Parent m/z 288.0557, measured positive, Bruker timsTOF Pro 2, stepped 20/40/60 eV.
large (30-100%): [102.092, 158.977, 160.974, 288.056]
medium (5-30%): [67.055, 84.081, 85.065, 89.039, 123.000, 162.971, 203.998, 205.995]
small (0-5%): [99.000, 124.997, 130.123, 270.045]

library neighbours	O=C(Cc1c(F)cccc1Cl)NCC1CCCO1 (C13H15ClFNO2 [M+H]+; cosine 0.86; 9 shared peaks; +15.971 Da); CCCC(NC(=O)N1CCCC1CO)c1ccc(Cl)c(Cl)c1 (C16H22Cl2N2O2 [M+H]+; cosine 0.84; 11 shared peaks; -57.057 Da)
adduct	[M+H]+
formula	C13H15Cl2NO2
precursor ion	C13H16Cl2NO2+
fragments	203.998 C8H8Cl2NO+; 158.977 C7H5Cl2+; 123.000 C7H4Cl+; 102.092 C5H12NO+; 89.039 C7H5+; 85.065 C5H9O+; 84.081 C5H10N+; 67.055 C5H7+
groups	amide; benzene ring; aryl chloride
smiles	O=C(Cc1c(Cl)cccc1Cl)NCC1CCCO1
